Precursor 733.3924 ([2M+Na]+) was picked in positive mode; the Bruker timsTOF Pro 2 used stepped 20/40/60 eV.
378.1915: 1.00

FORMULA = C19H25N5O2
